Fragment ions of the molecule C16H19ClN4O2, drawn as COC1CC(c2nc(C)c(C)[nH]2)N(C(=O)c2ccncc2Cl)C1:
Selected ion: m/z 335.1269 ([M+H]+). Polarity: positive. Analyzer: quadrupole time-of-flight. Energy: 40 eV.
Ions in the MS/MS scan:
{"peaks": [[91.0547, 3], [111.9953, 6, "C5H3ClN+"], [123.0920, 12, "C7H11N2+"], [132.0684, 3, "C8H8N2+"], [139.9901, 43, "C6H3ClNO+"], [147.0921, 100, "C9H11N2+"], [151.0872, 4, "C8H11N2O+"], [186.1284, 2], [213.0433, 2, "C9H10ClN2O2+"]]}
